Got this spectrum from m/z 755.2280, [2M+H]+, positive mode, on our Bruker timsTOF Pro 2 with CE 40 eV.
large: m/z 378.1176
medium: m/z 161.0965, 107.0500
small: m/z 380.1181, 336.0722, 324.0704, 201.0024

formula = C19H20FNO4S
fragments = 324.0704 C15H15FNO4S+, 161.0965 C11H13O+
rdbe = 10
smiles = CS(=O)(=O)c1ccc(F)c(C(=O)N(Cc2cccc(O)c2)CC2CC2)c1
